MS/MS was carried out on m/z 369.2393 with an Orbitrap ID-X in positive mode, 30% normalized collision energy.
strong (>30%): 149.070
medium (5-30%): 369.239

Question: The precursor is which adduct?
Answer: [M+H]+
Question: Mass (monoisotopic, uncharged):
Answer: 368.2325
Question: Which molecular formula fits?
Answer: C20H28N6O
Question: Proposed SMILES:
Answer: Cc1cc(N2CCN(C(=O)c3cccnc3N(C)C)CC2)nc(C(C)C)n1
